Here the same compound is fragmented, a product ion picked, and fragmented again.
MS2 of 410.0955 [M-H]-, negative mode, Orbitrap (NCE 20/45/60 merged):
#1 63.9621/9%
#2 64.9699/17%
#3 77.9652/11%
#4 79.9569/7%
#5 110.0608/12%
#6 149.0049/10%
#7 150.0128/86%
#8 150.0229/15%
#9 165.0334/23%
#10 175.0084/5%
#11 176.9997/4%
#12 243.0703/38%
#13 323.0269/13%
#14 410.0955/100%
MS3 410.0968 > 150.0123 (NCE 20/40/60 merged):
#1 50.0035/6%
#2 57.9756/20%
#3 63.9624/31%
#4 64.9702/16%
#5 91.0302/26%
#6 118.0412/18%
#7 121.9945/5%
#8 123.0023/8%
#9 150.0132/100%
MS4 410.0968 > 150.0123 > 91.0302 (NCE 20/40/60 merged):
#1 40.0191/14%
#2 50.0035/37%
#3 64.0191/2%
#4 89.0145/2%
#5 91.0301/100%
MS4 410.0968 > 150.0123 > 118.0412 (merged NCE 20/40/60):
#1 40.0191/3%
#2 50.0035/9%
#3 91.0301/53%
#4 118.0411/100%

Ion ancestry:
C16H20N5O4S2- -(C10H16N2O4S)-> C6H4N3S- -(CHNS)-> C5H3N2-
C16H20N5O4S2- -(C10H16N2O4S)-> C6H4N3S- -(S)-> C6H4N3-
{"formula": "C16H21N5O4S2", "smiles": "c1ccc2nsnc2c1NC(=O)C1CCN(S(=O)(=O)N2CCOCC2)CC1", "name": "N-(2,1,3-BENZOTHIADIAZOL-4-YL)-1-(MORPHOLINE-4-SULFONYL)PIPERIDINE-4-CARBOXAMIDE"}
